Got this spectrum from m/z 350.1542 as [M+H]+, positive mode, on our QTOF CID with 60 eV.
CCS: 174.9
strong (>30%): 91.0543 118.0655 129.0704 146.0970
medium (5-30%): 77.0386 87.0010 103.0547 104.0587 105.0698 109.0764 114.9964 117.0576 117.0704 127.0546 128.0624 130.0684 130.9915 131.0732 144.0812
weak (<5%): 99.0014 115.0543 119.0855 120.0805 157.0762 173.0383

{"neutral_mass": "349.1460", "fragments": "146.0970 C10H12N+; 129.0704 C10H9+; 91.0543 C7H7+", "formula": "C17H23N3O3S", "rdbe": "8", "groups": "sulfonamide; benzene ring; morpholine; imidazole", "smiles": "CC1COC(c2ccccc2)CN1S(=O)(=O)c1cn(C(C)C)cn1"}
